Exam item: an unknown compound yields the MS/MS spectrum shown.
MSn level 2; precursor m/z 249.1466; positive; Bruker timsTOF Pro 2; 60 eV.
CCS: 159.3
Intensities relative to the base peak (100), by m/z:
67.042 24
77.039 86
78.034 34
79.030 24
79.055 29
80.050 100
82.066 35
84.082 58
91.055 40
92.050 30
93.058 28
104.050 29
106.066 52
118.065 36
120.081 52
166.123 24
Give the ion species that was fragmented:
[M+H]+
Suggest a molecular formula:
C11H16N6O
Molecular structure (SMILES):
CCOCC1CCN(c2ccc3nnnn3n2)C1
So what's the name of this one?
3-(ethoxymethyl)-1-{[1,2,3,4]tetrazolo[1,5-b]pyridazin-6-yl}pyrrolidine
